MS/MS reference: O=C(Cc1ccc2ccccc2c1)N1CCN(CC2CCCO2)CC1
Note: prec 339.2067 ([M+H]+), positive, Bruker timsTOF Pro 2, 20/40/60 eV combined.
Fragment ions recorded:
tall [> 30 %]: [141.071 [C11H9+],171.150 [C9H19N2O+],339.208 [C21H27N2O2+]]
medium [5–30 %]: [87.093 [C4H11N2+],115.055,238.123 [C16H16NO+],296.165 [C19H22NO2+]]
short [≤ 5 %]: [85.066 [C5H9O+],99.092 [C5H11N2+],128.108 [C7H14NO+]]
CCS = 183.3
